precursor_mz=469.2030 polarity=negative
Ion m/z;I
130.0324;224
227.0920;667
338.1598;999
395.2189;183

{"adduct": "[M-H]-", "neutral_mass": "470.2100", "formula": "C23H30N6O3S", "smiles": "C(Sc1nnc2n(CCC)c(=O)c3ccc(C(=O)NC4CCCC4)cc3n12)C(=O)NC(C)C", "instrument": "Orbitrap ID-X", "collision_energy": "30% (normalized)"}
